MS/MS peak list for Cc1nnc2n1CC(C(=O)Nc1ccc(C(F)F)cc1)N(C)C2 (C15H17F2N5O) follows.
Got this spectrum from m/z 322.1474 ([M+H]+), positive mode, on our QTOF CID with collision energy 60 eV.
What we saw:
DOMINANT	84.056 [C3H6N3+] 96.056 [C4H6N3+] 97.063 110.072 127.036 [C7H5F2+] 151.098 156.062 [C8H8F2N+]
INTERMEDIATE	142.047 [C7H6F2N+]
Collision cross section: 179.7
